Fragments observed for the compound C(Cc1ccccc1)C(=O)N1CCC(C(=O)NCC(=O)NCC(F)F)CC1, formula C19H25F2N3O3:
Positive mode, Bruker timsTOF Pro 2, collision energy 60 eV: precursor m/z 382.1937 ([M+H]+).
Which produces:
112.076|100.0 / 84.081|77.9 / 105.070|66.1 / 91.055|22.2 / 94.066|20.2 / 77.039|13.1 / 79.055|10.7 / 103.055|8.9 / 67.055|2.8 / 68.050|2.6 / 82.066|2.3 / 93.058|2.2
CCS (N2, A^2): 186.0
